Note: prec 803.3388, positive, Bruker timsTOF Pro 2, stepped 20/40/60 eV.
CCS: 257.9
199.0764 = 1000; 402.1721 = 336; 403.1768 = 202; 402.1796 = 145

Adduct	[2M+H]+
Formula	C22H27NO4S
Fragments	402.1721 C22H28NO4S+; 199.0764 C13H11O2+
Smiles	Cc1oc(-c2ccccc2)c(C(=O)N2CCS(=O)(=O)C3(CCCCC3)C2)c1C
Name	4-(4,5-dimethyl-2-phenylfuran-3-carbonyl)-1lambda6-thia-4-azaspiro[5.5]undecane-1,1-dione
